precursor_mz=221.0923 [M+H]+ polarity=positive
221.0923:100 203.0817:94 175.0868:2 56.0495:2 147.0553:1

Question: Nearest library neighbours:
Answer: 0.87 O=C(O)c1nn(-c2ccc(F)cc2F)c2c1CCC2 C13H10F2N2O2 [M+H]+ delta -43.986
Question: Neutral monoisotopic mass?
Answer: 220.0848
Question: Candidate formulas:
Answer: C11H12N2O3 (+1.1 ppm), C9H14F2N2S (+2.0 ppm), C6H13ClN6O (+4.9 ppm); 4 CHNOPSFCl formulas within 5 ppm
Question: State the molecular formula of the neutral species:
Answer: C11H12N2O3
Question: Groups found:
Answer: carboxylic acid, urea, benzene ring
Question: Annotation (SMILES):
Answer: O=C(O)c1cccc(N2CCCNC2=O)c1
Question: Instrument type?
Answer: Orbitrap ID-X
Question: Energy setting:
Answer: 20% (normalized)
